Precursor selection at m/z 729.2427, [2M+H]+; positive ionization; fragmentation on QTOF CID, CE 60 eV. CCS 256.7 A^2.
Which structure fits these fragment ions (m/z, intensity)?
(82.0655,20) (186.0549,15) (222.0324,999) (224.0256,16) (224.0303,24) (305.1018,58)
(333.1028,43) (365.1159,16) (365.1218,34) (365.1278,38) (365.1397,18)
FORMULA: C18H21ClN2O4
GROUPS: ester; amide; lactam; methoxy; benzene ring; piperidine; aryl chloride
SMILES: COC(=O)C1CCN(C(=O)c2ccc(Cl)c(N3CCCC3=O)c2)CC1
NAME: methyl 1-[4-chloro-3-(2-oxopyrrolidin-1-yl)benzoyl]piperidine-4-carboxylate
